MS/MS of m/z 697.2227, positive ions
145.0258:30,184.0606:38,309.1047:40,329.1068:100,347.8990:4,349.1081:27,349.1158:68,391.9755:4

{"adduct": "[2M+H]+", "neutral_mass": "348.1086", "formula": "C18H15F3N2O2", "smiles": "FC(F)(F)c1ccccc1C(=O)Nc1cccc(N2CCCC2=O)c1", "instrument": "Bruker timsTOF Pro 2", "collision_energy": "stepped 20/40/60 eV", "ccs": "235.9"}
